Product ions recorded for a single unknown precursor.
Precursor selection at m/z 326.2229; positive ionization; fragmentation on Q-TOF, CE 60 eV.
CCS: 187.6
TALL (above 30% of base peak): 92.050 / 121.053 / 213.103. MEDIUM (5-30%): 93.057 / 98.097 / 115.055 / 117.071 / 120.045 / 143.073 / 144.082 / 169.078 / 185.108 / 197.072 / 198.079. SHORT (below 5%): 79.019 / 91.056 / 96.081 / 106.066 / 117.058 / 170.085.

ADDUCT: [M+H]+
NEUTRAL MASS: 325.2154
FRAGMENTS: 213.103 C13H13N2O+, 121.053 C7H7NO+, 92.050 C6H6N+
FORMULA: C20H27N3O
GROUPS: amide; pyridine
SMILES: Cc1cc(C(=O)N2CC(C(C)(C)C)C2)c(C)n1Cc1ccncc1
